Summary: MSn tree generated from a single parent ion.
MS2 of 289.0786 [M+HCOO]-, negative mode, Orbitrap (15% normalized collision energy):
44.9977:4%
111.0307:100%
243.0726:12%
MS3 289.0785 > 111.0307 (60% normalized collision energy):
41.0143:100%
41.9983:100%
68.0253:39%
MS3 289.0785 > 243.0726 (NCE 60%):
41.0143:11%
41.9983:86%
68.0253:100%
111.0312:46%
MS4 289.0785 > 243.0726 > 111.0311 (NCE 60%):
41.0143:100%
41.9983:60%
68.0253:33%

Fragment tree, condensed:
C9H13N4O7- -(C6H10O6)-> C3H3N4O-
C9H13N4O7- -(CH2O2)-> C8H11N4O5- -(C5H8O4)-> C3H3N4O-
1. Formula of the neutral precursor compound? C8H12N4O5
2. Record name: ribavirin
3. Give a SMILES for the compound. NC(=O)c1ncn(C2OC(CO)C(O)C2O)n1
